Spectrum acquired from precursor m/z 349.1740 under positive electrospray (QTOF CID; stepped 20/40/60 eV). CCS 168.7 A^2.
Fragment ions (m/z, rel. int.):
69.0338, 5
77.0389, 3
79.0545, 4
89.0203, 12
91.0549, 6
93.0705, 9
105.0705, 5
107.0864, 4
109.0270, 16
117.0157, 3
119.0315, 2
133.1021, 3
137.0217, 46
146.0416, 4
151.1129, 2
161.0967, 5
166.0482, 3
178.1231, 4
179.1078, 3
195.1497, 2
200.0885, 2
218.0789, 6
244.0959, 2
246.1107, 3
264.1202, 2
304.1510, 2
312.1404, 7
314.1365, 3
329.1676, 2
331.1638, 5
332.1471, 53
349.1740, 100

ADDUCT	[M+H]+
FORMULA	C16H23F3N2O3
SMILES	NC(=O)C1CCOC1CC1CCN(C(=O)C2(C(F)(F)F)CC2)CC1
